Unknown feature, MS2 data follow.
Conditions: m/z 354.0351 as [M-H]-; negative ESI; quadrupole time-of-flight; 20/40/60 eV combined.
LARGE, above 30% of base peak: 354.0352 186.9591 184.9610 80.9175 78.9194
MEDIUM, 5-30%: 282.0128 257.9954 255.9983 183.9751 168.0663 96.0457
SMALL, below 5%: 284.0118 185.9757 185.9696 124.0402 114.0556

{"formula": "C15H18BrNO4", "smiles": "Cc1ccc(OC(C)C(=O)NC2CC(C(=O)O)C2)c(Br)c1", "name": "(1s,3s)-3-[2-(2-bromo-4-methylphenoxy)propanamido]cyclobutane-1-carboxylic acid"}
